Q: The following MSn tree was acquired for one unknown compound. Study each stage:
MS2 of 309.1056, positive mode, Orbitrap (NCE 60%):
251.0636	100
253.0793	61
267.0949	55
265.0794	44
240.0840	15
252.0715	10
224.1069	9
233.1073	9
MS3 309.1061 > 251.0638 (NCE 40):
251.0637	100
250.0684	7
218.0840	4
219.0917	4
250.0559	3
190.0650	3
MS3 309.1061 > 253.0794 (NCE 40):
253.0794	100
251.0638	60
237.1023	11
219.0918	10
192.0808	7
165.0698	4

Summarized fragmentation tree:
C18H17N2OS+ -(C3H6O)-> C15H11N2S+
C18H17N2OS+ -(C3H4O)-> C15H13N2S+
{"adduct": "[M+H]+", "formula": "C18H16N2OS", "smiles": "CC(=O)CSc1nc2c(c(-c3ccccc3)c1C#N)CCC2"}
